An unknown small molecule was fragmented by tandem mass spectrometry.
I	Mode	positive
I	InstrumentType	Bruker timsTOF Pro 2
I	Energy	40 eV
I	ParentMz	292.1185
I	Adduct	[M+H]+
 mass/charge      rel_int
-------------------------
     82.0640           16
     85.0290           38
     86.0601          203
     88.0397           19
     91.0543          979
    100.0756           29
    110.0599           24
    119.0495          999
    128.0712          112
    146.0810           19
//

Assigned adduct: [M+H]+. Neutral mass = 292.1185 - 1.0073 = 291.1112 Da.
Of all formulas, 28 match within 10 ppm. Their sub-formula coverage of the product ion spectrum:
C8H17N7O3S -0.5 ppm, 100%
C15H17NO5 +1.9 ppm, 100%
C9H18N5O4P +5.4 ppm, 100%
C13H14FN5O2 -6.6 ppm, 100%
Equal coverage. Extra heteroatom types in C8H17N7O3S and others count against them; C15H17NO5 stands (+1.9 ppm, RDBE 8).
The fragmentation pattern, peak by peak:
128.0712 C6H10NO2+, loss of C9H8O3
119.0495 C8H7O+, loss of C7H11NO4
91.0543 C7H7+, loss of C8H11NO5; benzyl/tropylium
86.0601 C4H8NO+, loss of C11H10O4
85.0290 C4H5O2+, loss of C11H13NO3
Putative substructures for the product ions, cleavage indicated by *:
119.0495 *C1COc2ccccc21
86.0601 *C1CN(*)CCO1
85.0290 *CC(*)CC(=O)O
Result: 2-[4-(2,3-dihydro-1-benzofuran-3-carbonyl)morpholin-2-yl]acetic acid | C15H17NO5 | O=C(O)CC1CN(C(=O)C2COc3ccccc32)CCO1
